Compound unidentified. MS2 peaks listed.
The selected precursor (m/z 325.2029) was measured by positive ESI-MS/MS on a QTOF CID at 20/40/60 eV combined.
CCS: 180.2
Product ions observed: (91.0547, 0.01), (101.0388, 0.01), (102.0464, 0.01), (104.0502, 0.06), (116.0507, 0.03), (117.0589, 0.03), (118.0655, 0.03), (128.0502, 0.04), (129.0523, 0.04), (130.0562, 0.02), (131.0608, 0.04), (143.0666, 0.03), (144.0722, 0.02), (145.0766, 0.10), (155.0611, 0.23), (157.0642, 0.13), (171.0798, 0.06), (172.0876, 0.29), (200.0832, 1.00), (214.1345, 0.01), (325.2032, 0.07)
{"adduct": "[M+H]+", "neutral_mass": "324.1950", "precursor_ion": "C19H25N4O+", "fragments": "200.0832 C11H10N3O+; 172.0876 C10H10N3+; 155.0611 C10H7N2+", "formula": "C19H24N4O", "rdbe": "10", "groups": "amide; aniline nitrogen; benzene ring; pyrazole", "smiles": "Cn1cc(Nc2cccc(C(=O)N(C3CCCC3)C3CC3)c2)cn1"}
